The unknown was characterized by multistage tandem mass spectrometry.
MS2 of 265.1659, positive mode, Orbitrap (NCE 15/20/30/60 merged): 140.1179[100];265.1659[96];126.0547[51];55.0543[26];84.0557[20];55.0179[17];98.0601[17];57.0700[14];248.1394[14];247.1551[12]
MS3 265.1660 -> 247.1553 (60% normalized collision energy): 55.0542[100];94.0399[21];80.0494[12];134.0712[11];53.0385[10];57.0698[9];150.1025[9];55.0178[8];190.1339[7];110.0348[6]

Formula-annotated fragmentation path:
C13H21N4O2+ -(H2O)-> C13H19N4O+
{"adduct": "[M+H]+", "formula": "C13H20N4O2", "smiles": "CC(C)Cn1cc(NC(=O)C2CCNC(=O)C2)cn1"}
